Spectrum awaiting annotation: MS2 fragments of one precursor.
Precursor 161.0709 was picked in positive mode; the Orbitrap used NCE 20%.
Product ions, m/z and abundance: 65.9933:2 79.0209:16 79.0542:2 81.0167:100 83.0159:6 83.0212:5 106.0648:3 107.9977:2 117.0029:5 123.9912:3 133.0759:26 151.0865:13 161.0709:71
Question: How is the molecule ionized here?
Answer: [M+H-H2O]+
Question: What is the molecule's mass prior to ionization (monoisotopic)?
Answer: 178.0742
Question: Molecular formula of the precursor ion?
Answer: C9H9N2O+
Question: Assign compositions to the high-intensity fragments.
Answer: 133.0759 C8H9N2+
Question: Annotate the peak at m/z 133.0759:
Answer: C8H9N2+
Question: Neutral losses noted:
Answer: CO (carbon monoxide) to 133.0759
Question: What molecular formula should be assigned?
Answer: C9H10N2O2
Question: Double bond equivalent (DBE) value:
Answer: 6
Question: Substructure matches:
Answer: carboxylic acid, pyridine
Question: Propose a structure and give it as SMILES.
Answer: Nc1ncc2c(c1C(=O)O)CCC2
